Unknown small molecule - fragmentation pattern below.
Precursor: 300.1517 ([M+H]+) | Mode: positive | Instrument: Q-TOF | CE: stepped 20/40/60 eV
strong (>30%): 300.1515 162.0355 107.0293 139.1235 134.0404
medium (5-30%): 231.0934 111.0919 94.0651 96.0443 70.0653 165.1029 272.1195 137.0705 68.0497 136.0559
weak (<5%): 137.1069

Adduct [M+H]+ -> M = 300.1517 - 1.0073 = 299.1444 Da
The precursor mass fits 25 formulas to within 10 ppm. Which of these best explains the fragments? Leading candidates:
C9H20ClF2N7 +2.5 ppm, 63%
C17H18FN3O +3.5 ppm, 96%
C10H26N3O3PS +3.9 ppm, 70%
C7H16F3N9O +4.8 ppm, 74%
C10H15F2N9 +8.6 ppm, 60%
The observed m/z 139.1235 matches C8H15N2+, which is contained in C17H18FN3O and absent from C7H16F3N9O.
Fragment-based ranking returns C17H18FN3O; error = +3.5 ppm, RDBE = 10.
How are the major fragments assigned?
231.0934 C13H12FN2O+, loss of C4H7N
162.0355 C9H5FNO+, loss of C8H14N2
139.1235 C8H15N2+, loss of C9H4FNO
134.0404 C8H5FN+, loss of C9H14N2O
111.0919 C6H11N2+, loss of C11H8FNO
Verdict: 2-[3-(2,5-dihydro-1H-pyrrol-1-yl)pyrrolidine-1-carbonyl]-4-fluoro-1H-indole, formula C17H18FN3O, SMILES O=C(c1cc2c(F)cccc2[nH]1)N1CCC(N2CC=CC2)C1.
